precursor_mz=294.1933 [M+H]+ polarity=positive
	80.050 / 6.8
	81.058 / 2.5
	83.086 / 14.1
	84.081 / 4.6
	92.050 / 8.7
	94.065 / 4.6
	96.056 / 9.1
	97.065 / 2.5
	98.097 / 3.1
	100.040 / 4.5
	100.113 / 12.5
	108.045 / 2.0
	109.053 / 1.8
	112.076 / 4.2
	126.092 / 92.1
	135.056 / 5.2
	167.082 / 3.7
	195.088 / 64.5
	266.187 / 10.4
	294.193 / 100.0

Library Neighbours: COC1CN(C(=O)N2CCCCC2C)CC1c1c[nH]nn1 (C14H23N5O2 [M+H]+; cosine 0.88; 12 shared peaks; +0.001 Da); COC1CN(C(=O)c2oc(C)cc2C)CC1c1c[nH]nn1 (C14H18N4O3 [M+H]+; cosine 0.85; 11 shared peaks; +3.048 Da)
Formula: C14H23N5O2
Fragments: 195.088 C8H11N4O2+, 135.056 C7H7N2O+, 126.092 C7H12NO+, 100.113 C6H14N+, 96.056 C4H6N3+, 92.050 C6H6N+, 83.086 C6H11+, 80.050 C5H6N+
Diagnostic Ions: 84.081 = tetrahydropyridinium (piperidine type)
Smiles: COC1CN(C(=O)N2CCC(C)CC2)CC1c1c[nH]nn1
Name: rac-1-[(3R,4R)-3-methoxy-4-(1H-1,2,3-triazol-4-yl)pyrrolidine-1-carbonyl]-4-methylpiperidine
Instrument: Bruker timsTOF Pro 2
Collision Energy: stepped 20/40/60 eV
Ccs: 168.4
